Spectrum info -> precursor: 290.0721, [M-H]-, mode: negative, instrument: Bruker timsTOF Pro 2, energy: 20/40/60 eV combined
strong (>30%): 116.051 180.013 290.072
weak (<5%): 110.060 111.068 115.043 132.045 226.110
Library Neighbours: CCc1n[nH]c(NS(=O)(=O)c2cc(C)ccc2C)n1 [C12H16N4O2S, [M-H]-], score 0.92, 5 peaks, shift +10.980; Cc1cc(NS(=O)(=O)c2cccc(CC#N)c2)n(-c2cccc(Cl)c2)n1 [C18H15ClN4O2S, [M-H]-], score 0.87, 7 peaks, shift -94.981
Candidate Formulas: C8H16ClF2N3O4 (-1.2 ppm), C12H13N5O2S (+1.3 ppm), C11H17NO6S (+5.9 ppm); 42 CHNOPSFCl formulas within 10 ppm
Formula: C12H13N5O2S
Fragments: 180.013 C8H6NO2S-; 116.051 C8H6N-
Rdbe: 9
Groups: nitrile, sulfonamide, benzene ring
Smiles: CCc1n[nH]c(NS(=O)(=O)c2cccc(CC#N)c2)n1
